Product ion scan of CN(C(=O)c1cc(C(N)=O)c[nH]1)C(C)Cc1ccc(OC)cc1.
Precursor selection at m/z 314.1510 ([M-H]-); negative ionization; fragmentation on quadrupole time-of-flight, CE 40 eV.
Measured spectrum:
(66.0354, 39); (91.0287, 2); (108.0327, 16); (109.0409, 79); (123.0569, 79); (136.0280, 8); (148.0509, 4); (166.0621, 100)
Collision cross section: 180.7
